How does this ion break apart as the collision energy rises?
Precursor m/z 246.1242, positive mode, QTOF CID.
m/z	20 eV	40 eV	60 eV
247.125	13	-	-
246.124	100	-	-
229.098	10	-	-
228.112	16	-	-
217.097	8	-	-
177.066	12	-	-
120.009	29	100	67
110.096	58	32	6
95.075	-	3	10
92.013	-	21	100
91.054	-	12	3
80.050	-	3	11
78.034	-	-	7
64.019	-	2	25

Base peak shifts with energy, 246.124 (C13H16N3O2+) first, then 92.013 (C5H2NO+) at the top of the ramp.
Which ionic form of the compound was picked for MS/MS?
[M+H-NH3]+
List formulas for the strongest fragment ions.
228.112 C13H14N3O+; 177.066 C9H9N2O2+; 120.009 C6H2NO2+; 110.096 C7H12N+; 92.013 C5H2NO+; 91.054 C7H7+; 80.050 C5H6N+; 64.019 C4H2N+
Proposed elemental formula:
C13H18N4O2
Enter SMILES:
NC(=O)c1ccc(C(=O)NC2(C3CCNC3)CC2)[nH]1
